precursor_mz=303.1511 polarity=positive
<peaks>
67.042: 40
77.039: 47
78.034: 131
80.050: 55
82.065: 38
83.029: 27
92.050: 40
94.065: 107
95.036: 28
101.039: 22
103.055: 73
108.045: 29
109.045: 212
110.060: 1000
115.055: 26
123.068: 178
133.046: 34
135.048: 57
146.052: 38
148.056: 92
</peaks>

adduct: [M+H]+
candidate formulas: C17H19FN2O2 (+2.5 ppm), C12H20ClFN6 (+5.4 ppm), C9H24ClFN6S (-5.8 ppm), C10H24F2N4S2 (+9.2 ppm); 30 CHNOPSFCl formulas within 10 ppm
formula: C17H19FN2O2
fragments: 123.068 C7H9NO+; 110.060 C6H8NO+; 109.045 C7H6F+
smiles: c1cc(C2CN(Cc3ccn(C)c(=O)c3)CCO2)ccc1F
instrument: Bruker timsTOF Pro 2
collision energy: 60 eV
ccs: 172.2
